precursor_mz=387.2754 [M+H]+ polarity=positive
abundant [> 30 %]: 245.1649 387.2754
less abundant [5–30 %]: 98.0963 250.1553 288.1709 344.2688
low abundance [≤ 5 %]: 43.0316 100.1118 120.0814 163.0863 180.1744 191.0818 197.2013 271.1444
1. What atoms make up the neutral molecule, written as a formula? C22H34N4O2
2. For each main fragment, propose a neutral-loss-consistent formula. 344.2688 C21H34N3O+; 288.1709 C16H22N3O2+; 250.1553 C13H20N3O2+; 245.1649 C15H21N2O+; 98.0963 C6H12N+
3. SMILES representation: CC1CCN(C2CCC(NC(=O)C(Cc3ccccc3)NC(N)=O)CC2)CC1
4. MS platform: Orbitrap ID-X
5. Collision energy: 20% (normalized)
